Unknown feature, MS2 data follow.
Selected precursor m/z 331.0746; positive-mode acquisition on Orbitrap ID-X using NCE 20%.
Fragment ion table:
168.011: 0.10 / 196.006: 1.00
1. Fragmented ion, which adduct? [M+H]+
2. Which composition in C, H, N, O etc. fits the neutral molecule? C16H14N2O4S
3. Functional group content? carboxylic acid; amide; ketone; thioether; benzene ring; pyridine
4. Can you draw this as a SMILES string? CC(=O)c1ccc(NC(=O)CSc2ncccc2C(=O)O)cc1
